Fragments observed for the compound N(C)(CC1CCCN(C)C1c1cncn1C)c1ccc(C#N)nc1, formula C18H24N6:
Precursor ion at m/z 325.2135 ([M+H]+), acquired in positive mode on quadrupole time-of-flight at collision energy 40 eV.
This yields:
83.0603 49 C4H7N2+
110.0968 4 C7H12N+
146.0718 100 C8H8N3+
156.0560 4 C9H6N3+
170.0716 16 C10H8N3+
184.0876 21 C11H10N3+
197.0948 3 C12H11N3+
212.1183 16 C13H14N3+
Ion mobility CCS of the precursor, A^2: 177.6
